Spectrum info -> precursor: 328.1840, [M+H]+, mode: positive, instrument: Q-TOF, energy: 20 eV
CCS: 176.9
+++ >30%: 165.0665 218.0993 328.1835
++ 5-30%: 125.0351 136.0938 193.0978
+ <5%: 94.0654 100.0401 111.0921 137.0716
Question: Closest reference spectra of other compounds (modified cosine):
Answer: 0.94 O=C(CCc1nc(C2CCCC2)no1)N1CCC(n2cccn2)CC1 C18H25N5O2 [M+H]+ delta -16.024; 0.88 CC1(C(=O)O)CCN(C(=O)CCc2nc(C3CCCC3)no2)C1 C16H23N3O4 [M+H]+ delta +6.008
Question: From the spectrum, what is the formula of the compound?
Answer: C16H23F2N3O2
Question: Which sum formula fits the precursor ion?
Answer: C16H24F2N3O2+
Question: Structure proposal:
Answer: C1(c2noc(CCC(=O)N3CCCCC3C(F)F)n2)CCCC1
